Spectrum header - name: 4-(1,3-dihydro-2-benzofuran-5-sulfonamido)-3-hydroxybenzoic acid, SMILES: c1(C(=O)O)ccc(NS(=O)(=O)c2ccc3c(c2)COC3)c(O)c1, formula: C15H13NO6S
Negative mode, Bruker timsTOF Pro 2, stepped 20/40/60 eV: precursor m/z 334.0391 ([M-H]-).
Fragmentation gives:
Large [>30%]: 106.030 [C6H4NO-], 119.050 [C8H7O-], 150.019 [C7H4NO3-], 183.012 [C8H7O3S-], 334.040 [C15H12NO6S-]
Small [<5%]: 135.045
